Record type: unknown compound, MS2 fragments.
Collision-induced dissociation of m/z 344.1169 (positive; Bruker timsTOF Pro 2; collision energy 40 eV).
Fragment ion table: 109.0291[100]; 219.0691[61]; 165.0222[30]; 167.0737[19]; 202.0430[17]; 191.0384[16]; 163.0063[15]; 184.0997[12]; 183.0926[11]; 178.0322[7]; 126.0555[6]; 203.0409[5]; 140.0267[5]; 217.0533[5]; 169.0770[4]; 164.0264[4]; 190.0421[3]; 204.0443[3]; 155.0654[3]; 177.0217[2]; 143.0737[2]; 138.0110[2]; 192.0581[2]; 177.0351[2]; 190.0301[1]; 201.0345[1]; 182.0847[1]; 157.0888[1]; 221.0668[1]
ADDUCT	[M+H]+
NEUTRAL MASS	343.1088
PRECURSOR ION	C18H19ClN3O2+
FRAGMENTS	219.0691 C12H12ClN2+; 202.0430 C12H9ClN+; 191.0384 C10H8ClN2+; 184.0997 C12H12N2+; 167.0737 C12H9N+; 165.0222 C8H6ClN2+; 163.0063 C8H4ClN2+; 109.0291 C6H5O2+
FORMULA	C18H18ClN3O2
NAME	N-[1-(4-chloro-2-cyanophenyl)piperidin-4-yl]-5-methylfuran-2-carboxamide
SMILES	C1CN(c2ccc(Cl)cc2C#N)CCC1NC(=O)c1ccc(C)o1
